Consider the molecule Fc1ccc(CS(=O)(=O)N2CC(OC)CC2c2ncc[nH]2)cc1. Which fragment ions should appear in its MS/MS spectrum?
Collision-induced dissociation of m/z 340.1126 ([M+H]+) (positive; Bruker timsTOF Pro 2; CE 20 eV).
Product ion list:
INTENSE (30-100%): [109.045 [C7H6F+]; 177.083; 208.114; 340.113 [C15H19FN3O3S+]]
MODERATE (5-30%): [95.060 [C5H7N2+]; 166.098 [C8H12N3O+]; 176.087; 214.065 [C8H12N3O2S+]; 276.151]
FAINT (0-5%): [100.076 [C5H10NO+]; 247.125; 256.145]
